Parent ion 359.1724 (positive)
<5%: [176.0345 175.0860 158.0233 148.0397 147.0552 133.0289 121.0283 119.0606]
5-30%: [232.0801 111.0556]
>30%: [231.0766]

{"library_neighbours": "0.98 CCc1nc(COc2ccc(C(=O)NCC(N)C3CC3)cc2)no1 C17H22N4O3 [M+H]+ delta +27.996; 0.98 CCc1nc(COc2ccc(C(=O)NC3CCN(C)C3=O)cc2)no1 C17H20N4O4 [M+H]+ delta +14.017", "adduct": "[M+H]+", "candidate_formulas": "C15H23FN4O5 (-0.3 ppm), C14H30O8S (-2.8 ppm), C18H22N4O4 (+2.8 ppm), C17H26O8 (+6.6 ppm), C15H24ClFN6O (-9.2 ppm); 65 CHNOPSFCl formulas within 10 ppm", "formula": "C18H22N4O4", "fragments": "231.0766 C12H11N2O3+, 133.0289 C8H5O2+, 121.0283 C7H5O2+, 111.0556 C5H7N2O+", "rdbe": "10", "smiles": "CCc1nc(COc2ccc(C(=O)N3CCNC(=O)CC3C)cc2)no1", "instrument": "Bruker timsTOF Pro 2", "collision_energy": "40 eV", "ccs": "192.7"}
